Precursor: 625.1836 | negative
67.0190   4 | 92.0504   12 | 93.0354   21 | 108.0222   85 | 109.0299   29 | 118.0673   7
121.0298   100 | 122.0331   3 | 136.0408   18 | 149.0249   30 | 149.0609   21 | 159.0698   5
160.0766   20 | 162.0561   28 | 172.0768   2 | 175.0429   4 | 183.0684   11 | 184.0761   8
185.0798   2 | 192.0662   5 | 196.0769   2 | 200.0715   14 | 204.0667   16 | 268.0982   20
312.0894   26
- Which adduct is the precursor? [2M-H]-
- Formula: C17H15NO5
- Assign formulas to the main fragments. 149.0249 C8H5O3-; 121.0298 C7H5O2-; 108.0222 C6H4O2-
- Equivalents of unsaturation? 11
- Annotated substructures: carboxylic acid, amide, benzene ring
- Compound: 3-(3-methyl-2,3-dihydro-1,4-benzodioxine-2-amido)benzoic acid
- SMILES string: CC1Oc2ccccc2OC1C(=O)Nc1cccc(C(=O)O)c1
- MS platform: Bruker timsTOF Pro 2
- CE: 60 eV
- CCS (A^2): 248.0
